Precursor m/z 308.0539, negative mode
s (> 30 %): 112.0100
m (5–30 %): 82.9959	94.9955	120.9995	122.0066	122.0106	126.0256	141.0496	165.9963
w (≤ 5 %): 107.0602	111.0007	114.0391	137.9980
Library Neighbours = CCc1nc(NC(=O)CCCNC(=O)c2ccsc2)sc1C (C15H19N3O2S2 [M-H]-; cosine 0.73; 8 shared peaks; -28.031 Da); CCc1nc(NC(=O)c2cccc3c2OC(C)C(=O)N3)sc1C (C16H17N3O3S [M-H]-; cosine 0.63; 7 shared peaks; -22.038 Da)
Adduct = [M-H]-
Neutral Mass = 309.0606
Formula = C13H15N3O2S2
Fragments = 165.9963 C7H4NO2S-, 122.0066 C6H4NS-, 112.0100 C4H4N2S-, 94.9955 C5H3S-, 82.9959 C4H3S-
Groups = amide, thiophene, thiazole
Smiles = CCc1nc(NC(=O)CNC(=O)c2ccsc2)sc1C
Name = N-(4-ethyl-5-methyl-1,3-thiazol-2-yl)-2-[(thiophen-3-yl)formamido]acetamide
Instrument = Bruker timsTOF Pro 2
Collision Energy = 60 eV
Ccs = 175.8
